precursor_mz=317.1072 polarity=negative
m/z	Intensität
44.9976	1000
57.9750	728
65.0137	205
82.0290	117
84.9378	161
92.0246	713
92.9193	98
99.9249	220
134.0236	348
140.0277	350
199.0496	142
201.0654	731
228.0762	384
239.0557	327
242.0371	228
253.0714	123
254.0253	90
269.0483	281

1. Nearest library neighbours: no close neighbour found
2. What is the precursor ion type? [M-H]-
3. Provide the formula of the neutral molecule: C15H18N4O2S
4. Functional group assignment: amide; methoxy; aniline nitrogen; thioether; benzene ring; pyrimidine
5. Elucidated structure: COc1ccc(NC(C)=O)cc1Nc1nc(SC)ncc1C
6. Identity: N-(4-methoxy-3-{[5-methyl-2-(methylsulfanyl)pyrimidin-4-yl]amino}phenyl)acetamide
7. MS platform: Orbitrap ID-X
8. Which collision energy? NCE 60
